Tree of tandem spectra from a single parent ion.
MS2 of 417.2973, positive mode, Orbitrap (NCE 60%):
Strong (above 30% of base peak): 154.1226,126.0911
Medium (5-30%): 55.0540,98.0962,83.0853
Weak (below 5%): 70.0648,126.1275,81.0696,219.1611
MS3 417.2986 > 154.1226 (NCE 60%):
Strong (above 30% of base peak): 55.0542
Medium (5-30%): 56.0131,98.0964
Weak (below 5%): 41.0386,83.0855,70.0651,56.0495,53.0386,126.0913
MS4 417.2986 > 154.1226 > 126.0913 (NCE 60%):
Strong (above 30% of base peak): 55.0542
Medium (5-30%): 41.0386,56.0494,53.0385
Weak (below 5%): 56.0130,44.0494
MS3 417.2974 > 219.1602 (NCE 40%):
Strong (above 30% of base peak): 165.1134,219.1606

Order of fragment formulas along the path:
C22H37N6O2+ -(C13H21N5O)-> C9H16NO+ -(C2H4)-> C7H12NO+
C22H37N6O2+ -(C10H18N2O2)-> C12H19N4+
Which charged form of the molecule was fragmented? [M+H]+
What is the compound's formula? C22H36N6O2
In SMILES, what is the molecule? C1CCCC1c1nnc(N2CCC(C(N)=O)CC2)n1CCC(=O)N1CCCCCC1
Compound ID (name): 1-{4-[3-(azepan-1-yl)-3-oxopropyl]-5-cyclopentyl-4H-1,2,4-triazol-3-yl}piperidine-4-carboxamide
